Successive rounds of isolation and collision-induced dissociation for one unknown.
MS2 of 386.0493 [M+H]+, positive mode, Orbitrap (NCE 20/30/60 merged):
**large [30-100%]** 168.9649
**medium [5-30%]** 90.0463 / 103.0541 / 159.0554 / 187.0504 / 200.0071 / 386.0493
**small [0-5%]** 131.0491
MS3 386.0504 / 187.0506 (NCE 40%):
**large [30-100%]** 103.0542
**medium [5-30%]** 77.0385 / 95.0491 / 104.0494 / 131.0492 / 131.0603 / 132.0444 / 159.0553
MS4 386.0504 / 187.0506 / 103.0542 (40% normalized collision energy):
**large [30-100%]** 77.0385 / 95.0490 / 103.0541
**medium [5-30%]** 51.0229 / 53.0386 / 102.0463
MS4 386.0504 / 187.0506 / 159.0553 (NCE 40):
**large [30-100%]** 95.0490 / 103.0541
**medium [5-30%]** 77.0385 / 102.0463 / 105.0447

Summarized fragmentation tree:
C18H17BrN3O2+, minus C8H10BrN gives C10H7N2O2+, minus C2N2O2 gives C8H7+
C18H17BrN3O2+, minus C8H10BrN gives C10H7N2O2+, minus CO gives C9H7N2O+
formula	C18H16BrN3O2
smiles	CN(Cc1ccccc1Br)C(=O)Cc1n[nH]c(=O)c2ccccc12
